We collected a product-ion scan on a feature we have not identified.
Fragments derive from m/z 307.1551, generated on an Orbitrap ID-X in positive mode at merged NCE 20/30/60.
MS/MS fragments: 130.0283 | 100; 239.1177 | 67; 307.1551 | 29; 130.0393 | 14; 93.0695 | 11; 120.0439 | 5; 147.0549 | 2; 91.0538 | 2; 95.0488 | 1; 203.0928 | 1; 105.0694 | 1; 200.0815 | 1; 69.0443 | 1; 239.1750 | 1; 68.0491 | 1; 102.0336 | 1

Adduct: [M+H]+
Neutral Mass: 306.1481
Precursor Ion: C18H19N4O+
Fragments: 239.1177 C15H15N2O+, 130.0283 C8H4NO+, 93.0695 C7H9+
Formula: C18H18N4O
Rdbe: 12
Smiles: N#Cc1cccc(C(=O)N2C3CCC2CC(n2cccn2)C3)c1
